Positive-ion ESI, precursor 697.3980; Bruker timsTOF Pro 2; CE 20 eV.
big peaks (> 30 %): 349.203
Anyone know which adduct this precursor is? [2M+H]+. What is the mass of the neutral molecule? 348.1950. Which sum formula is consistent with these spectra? C21H24N4O. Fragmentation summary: 349.203 C21H25N4O+. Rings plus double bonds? 12.
